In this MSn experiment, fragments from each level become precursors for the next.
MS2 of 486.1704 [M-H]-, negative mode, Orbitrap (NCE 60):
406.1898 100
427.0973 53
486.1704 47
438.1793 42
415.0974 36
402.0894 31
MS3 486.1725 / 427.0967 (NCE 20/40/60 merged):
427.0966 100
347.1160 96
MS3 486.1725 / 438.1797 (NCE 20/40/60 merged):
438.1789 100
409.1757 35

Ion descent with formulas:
C25H24N7O2S-, minus C3H9N gives C22H15N6O2S-
- What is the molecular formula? C25H25N7O2S
- Give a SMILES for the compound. CN1CCN(c2ccc3nc(-c4ccc5nc(-c6ccc(S(N)(=O)=O)cc6)[nH]c5c4)[nH]c3c2)CC1
